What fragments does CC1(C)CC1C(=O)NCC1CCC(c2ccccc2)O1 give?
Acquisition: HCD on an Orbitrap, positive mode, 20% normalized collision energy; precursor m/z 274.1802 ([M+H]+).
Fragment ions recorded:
**+++ (over 30%)** 97.0648 / 143.0857 / 160.1123 / 178.1229
**++ (5 to 30%)** 117.0700 / 256.1700 / 274.1810
